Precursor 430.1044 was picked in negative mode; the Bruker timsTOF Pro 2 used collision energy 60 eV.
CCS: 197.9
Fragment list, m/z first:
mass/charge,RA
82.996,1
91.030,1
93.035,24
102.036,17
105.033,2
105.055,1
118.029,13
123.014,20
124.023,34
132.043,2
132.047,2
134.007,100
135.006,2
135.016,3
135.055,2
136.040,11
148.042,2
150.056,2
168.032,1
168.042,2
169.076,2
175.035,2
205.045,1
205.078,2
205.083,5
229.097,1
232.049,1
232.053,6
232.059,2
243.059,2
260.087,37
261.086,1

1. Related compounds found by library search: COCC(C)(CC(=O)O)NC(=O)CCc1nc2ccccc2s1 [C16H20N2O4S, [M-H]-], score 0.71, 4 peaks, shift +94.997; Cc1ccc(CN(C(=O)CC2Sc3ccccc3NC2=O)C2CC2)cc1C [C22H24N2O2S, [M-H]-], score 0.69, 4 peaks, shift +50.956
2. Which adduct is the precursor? [M-H]-
3. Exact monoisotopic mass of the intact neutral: 431.1115
4. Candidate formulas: C21H19F2N3O3S (+0.4 ppm), C16H23ClN5O5P (-2.0 ppm), C16H23ClFN7S2 (-2.8 ppm), C20H27Cl2NO3S (+6.5 ppm), C21H20Cl2FN5 (+8.6 ppm); 239 CHNOPSFCl formulas within 10 ppm
5. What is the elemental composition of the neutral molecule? C21H19F2N3O3S
6. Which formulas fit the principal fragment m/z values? 136.040 C7H6NO2-, 134.007 C7H4NS-, 118.029 C7H4NO-, 93.035 C6H5O-
7. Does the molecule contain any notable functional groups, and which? amide; benzene ring; pyrrolidine; thiazole
8. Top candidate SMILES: O=C(NCC(=O)N1CCCC1c1nc2ccccc2s1)c1ccccc1OC(F)F
